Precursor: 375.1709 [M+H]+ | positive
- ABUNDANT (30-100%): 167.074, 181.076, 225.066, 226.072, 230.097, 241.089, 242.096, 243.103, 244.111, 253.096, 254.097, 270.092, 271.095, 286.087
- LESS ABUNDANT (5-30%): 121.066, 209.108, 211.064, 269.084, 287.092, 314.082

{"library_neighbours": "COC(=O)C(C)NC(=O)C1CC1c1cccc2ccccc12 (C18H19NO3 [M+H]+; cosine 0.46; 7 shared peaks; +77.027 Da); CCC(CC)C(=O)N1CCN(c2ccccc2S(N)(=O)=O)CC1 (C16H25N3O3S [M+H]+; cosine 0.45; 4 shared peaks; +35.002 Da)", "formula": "C23H22N2O3", "groups": "carboxylic acid; methoxy; tertiary amine; benzene ring; pyridine", "smiles": "CCN1CC(=Cc2cccc(OC)c2)c2nc3ccccc3c(C(=O)O)c2C1", "name": "2-ethyl-4-[(3-methoxyphenyl)methylidene]-1H,2H,3H,4H-benzo[b]1,6-naphthyridine-10-carboxylic acid", "instrument": "Bruker timsTOF Pro 2", "collision_energy": "60 eV", "ccs": "196.3"}
